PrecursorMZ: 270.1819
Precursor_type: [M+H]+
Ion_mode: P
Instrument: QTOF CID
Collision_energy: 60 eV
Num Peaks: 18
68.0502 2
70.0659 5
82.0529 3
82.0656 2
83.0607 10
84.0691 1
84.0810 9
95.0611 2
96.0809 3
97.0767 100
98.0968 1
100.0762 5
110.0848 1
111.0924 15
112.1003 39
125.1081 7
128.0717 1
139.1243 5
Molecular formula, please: C13H23N3O3. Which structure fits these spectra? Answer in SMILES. CC(C(=O)O)N1CCN(C(C)C(=O)NC2CC2)CC1.
